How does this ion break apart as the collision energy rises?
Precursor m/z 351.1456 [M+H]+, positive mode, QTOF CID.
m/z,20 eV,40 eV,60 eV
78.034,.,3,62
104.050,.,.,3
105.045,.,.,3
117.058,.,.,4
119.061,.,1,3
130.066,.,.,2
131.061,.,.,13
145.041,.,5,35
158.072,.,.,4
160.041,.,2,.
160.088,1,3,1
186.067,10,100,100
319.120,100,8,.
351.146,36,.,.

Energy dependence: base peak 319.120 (C18H15N4O2+) at low CE -> 186.067 (C10H8N3O+) at high CE.
- Label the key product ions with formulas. 319.120 C18H15N4O2+; 186.067 C10H8N3O+; 78.034 C5H4N+
- Formula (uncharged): C19H18N4O3
- SMILES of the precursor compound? COC(=O)c1ccc(C)c(NC(=O)c2cnn(-c3ccccn3)c2C)c1
